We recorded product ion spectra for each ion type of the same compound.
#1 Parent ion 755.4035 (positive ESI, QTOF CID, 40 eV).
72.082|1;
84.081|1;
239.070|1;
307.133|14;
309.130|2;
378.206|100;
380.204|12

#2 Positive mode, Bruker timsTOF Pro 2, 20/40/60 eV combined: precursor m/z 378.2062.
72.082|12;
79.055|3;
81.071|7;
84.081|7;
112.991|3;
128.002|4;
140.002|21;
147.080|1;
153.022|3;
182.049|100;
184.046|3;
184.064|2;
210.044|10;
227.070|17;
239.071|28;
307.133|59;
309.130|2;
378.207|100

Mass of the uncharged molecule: 377.1981 from 755.4035 as [2M+H]+; 377.1989 from 378.2062 as [M+H]+.
Formula	C19H28ClN5O
Fragments	from the [2M+H]+ precursor, 378.206 C19H29ClN5O+; 307.133 C15H20ClN4O+
Smiles	CC1(N2CCCC2)CCN(C(=O)c2nc(N3CCCC3)ncc2Cl)CC1
